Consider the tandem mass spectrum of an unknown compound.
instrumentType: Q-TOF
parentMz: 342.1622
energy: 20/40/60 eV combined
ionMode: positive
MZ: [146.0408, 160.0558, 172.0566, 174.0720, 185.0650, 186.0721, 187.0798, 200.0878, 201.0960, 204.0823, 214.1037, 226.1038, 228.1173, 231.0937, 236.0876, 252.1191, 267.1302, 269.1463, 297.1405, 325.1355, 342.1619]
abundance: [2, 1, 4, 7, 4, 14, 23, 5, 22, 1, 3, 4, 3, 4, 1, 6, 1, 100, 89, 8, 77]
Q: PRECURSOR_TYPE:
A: [M+H]+
Q: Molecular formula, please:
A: C19H20FN3O2
Q: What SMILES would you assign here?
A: NC(=O)C1(NC(=O)c2cc(C3CC3)nc3ccc(F)cc23)CCCC1
